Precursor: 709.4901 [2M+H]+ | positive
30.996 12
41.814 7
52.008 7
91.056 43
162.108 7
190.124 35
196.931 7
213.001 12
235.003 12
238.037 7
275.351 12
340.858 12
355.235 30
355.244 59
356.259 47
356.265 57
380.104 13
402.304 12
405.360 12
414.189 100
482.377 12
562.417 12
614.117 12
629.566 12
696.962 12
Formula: C21H30N4O
Fingerprint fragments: 91.056 = benzyl/tropylium
Double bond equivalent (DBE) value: 9
Canonical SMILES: COc1ccccc1C=CCNCC1CCCN(C)C1c1ccnn1C
Which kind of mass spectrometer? Bruker timsTOF Pro 2
Collision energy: 20/40/60 eV combined
CCS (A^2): 275.5
